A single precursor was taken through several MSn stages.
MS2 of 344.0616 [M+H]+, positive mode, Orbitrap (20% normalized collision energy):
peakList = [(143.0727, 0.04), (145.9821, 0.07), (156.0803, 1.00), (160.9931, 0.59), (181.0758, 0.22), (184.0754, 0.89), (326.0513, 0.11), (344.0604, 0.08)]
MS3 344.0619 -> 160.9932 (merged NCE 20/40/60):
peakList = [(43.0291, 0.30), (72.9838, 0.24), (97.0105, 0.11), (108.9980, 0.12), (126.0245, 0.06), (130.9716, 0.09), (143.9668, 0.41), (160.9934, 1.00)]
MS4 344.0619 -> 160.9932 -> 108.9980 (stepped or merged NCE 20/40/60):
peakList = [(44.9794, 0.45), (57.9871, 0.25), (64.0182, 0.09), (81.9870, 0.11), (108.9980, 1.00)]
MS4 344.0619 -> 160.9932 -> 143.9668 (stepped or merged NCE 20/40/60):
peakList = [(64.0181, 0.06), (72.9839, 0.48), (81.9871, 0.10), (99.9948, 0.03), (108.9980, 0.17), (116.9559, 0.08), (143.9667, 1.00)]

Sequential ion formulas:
C17H15ClN3OS+ -(C12H9NO)-> C5H6ClN2S+ -(ClH3N)-> C5H3NS+
C17H15ClN3OS+ -(C12H9NO)-> C5H6ClN2S+ -(H3N)-> C5H3ClNS+
Q: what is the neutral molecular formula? C17H14ClN3OS
Write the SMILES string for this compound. O=C(CNc1cccc2ccccc12)NN=Cc1ccc(Cl)s1
